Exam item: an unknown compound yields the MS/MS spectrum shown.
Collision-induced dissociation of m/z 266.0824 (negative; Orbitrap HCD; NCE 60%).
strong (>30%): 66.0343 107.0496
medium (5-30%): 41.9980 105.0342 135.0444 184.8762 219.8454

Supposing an [M-H]- ion, M works out to 266.0824 + 1.0073 = 267.0897 Da.
Accurate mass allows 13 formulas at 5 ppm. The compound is C13H14FNO4 (-3.8 ppm, 7 rings plus double bonds).
Candidate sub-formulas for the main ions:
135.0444 C8H7O2-, loss of C5H6FNO2
107.0496 C7H7O-, loss of C6H6FNO3
105.0342 C7H5O-, loss of C6H8FNO3
66.0343 C4H4N-, loss of C9H9FO4
41.9980 CNO-, loss of C12H13FO3; cyanate
Fragment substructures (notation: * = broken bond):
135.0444 *C(=O)OCc1ccccc1
107.0496 *OCc1ccccc1
105.0342 *OCc1ccccc1
Taken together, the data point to O=C(O)C1CC(F)CN1C(=O)OCc1ccccc1 (C13H14FNO4).
